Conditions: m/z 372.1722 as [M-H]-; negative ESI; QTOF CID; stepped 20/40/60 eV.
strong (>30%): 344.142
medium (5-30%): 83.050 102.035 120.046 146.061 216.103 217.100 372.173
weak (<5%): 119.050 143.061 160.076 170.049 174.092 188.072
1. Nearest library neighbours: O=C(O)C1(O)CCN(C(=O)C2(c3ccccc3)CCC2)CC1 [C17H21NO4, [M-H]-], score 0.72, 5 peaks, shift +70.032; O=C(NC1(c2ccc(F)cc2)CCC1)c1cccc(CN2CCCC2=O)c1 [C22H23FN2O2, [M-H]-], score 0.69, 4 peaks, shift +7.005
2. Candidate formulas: C15H25ClFN7O (+0.4 ppm), C23H23N3O2 (+1.2 ppm), C17H25F2N3O4 (-4.9 ppm), C11H29FN7O2PS (-8.1 ppm); 69 CHNOPSFCl formulas within 10 ppm
3. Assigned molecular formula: C23H23N3O2
4. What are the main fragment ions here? 344.142 C21H18N3O2-; 217.100 C12H13N2O2-; 146.061 C9H8NO-; 120.046 C7H6NO-; 102.035 C7H4N-
5. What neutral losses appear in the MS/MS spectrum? C2H4 (ethylene) to 344.142
6. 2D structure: N#Cc1ccc(C2(NC(=O)C3CCN(C(=O)c4ccccc4)C3)CCC2)cc1
7. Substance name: 1-benzoyl-N-[1-(4-cyanophenyl)cyclobutyl]pyrrolidine-3-carboxamide
